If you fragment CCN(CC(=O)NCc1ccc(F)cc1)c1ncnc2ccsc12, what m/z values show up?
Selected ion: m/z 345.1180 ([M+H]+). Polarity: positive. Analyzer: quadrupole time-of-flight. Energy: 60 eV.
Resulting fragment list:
up to 5%:
180.059 [C8H10N3S+] 178.045 166.025 111.055 [C5H7N2O+] 99.055 [C4H7N2O+] 83.029 81.070
5 to 30%:
192.059 [C9H10N3S+] 152.029 137.017 [C6H5N2S+] 136.009 [C6H4N2S+] 135.002 110.006 109.045 [C7H6F+] 105.070
over 30%:
164.028
